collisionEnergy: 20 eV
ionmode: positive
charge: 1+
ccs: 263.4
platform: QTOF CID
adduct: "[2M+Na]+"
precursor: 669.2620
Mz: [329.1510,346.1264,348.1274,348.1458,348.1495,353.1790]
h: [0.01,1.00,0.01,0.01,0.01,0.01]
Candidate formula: C16H21NO6. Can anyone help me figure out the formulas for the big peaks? 346.1264 C16H21NNaO6+.
